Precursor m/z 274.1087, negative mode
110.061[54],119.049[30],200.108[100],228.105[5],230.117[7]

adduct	[M-H]-
formula	C15H17NO4
groups	carboxylic acid; amide; methoxy; benzene ring
smiles	COc1ccc(CNC(=O)C2CC=CC2)cc1C(=O)O
instrument	Bruker timsTOF Pro 2
collision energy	stepped 20/40/60 eV
ccs	174.7
